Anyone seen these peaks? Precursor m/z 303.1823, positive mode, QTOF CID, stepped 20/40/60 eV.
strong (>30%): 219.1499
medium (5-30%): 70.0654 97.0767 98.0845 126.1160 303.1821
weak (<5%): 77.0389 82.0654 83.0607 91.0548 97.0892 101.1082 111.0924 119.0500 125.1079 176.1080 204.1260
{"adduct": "[M+H]+", "neutral_mass": "302.1743", "formula": "C16H22N4O2", "fragments": "219.1499 C13H19N2O+; 126.1160 C7H14N2+; 111.0924 C6H11N2+; 101.1082 C5H13N2+; 98.0845 C5H10N2+; 97.0767 C5H9N2+; 82.0654 C5H8N+; 70.0654 C4H8N+", "rdbe": "8", "smiles": "Cc1nnc(CN2CCN(CCOc3ccccc3)CC2)o1", "name": "1-[(5-methyl-1,3,4-oxadiazol-2-yl)methyl]-4-(2-phenoxyethyl)piperazine"}
